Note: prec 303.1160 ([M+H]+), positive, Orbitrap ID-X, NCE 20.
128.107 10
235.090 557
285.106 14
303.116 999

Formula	C16H18N2O2S
Groups	amide; benzene ring; thiazole
Smiles	CCOc1ccc(-c2nc(NC(=O)C3CC3)sc2C)cc1
